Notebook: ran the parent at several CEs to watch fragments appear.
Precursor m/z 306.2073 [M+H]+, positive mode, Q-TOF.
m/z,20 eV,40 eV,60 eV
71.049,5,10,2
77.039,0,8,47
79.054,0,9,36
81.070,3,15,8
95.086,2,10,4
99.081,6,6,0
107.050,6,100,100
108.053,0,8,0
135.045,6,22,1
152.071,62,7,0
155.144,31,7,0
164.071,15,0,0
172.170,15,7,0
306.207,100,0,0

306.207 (C18H28NO3+) rules the low-energy spectrum, and 107.050 (C7H7O+) rules the high-energy one.
- Give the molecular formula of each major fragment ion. 172.170 C10H22NO+, 164.071 C9H10NO2+, 155.144 C10H19O+, 152.071 C8H10NO2+, 135.045 C8H7O2+, 107.050 C7H7O+, 81.070 C6H9+, 79.054 C6H7+
- Which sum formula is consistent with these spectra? C18H27NO3
- Compound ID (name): N-[(2-tert-butyloxan-3-yl)methyl]-2-(2-hydroxyphenyl)acetamide
- Write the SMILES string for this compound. CC(C)(C)C1OCCCC1CNC(=O)Cc1ccccc1O
